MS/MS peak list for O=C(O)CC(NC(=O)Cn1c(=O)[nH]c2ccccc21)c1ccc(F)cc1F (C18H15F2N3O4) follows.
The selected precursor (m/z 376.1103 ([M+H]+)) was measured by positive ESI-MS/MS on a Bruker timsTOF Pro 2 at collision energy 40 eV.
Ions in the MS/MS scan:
115.036 5 C6H5F2+
119.061 9
139.036 9 C8H5F2+
142.047 17 C7H6F2N+
143.031 38
147.056 100
167.031 22 C9H5F2O+
